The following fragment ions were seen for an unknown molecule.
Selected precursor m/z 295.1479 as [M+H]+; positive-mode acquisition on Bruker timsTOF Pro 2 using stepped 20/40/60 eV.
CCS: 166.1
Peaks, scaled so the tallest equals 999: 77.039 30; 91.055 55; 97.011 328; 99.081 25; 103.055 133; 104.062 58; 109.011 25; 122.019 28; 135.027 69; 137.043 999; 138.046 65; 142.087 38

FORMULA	C15H22N2O2S
SMILES	CC1C(O)CCCN1C(=O)NC(c1cccs1)C1CC1
